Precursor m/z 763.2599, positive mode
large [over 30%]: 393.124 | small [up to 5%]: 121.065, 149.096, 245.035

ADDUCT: [2M+Na]+
FORMULA: C20H22N2O3S
SMILES: CCC(NC(=O)CN1C(=O)CSc2ccccc21)c1ccc(OC)cc1
INSTRUMENT: Bruker timsTOF Pro 2
COLLISION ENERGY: 60 eV
CCS: 267.1
